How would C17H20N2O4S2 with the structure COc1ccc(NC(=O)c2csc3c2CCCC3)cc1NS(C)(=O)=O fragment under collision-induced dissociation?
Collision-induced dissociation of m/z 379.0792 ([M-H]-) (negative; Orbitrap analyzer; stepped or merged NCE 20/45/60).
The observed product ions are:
strong (>30%): 379.0790 286.0782
medium (5-30%): 285.0705 122.0482 121.0404 364.0558
weak (<5%): 119.0247 78.9728 41.9981 252.0904 63.9620 76.9698 230.0642 299.0863
